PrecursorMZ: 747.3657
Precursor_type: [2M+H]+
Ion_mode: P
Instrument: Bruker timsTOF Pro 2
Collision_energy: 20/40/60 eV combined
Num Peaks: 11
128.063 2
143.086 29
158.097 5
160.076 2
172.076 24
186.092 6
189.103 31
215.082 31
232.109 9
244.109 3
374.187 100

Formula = C23H23N3O2
Smiles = O=C(NCC1C2Cc3ccccc3C12)N1CCC2(C1)C(=O)Nc1ccccc12
